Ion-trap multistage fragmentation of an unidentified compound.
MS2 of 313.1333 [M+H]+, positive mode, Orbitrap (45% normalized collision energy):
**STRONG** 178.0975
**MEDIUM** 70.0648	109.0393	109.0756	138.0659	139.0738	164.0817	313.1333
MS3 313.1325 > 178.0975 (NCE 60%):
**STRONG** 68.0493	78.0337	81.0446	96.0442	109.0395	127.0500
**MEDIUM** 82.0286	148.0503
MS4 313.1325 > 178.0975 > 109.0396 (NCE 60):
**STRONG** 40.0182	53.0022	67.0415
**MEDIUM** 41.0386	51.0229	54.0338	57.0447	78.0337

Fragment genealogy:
C13H21N4O3S+ -(C4H9NO2S)-> C9H12N3O+ -(C4H7N)-> C5H5N2O+
1. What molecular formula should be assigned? C13H20N4O3S
2. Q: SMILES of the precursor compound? COc1ccnc(N2CCC(N(C)S(=O)(=O)C3CC3)C2)n1
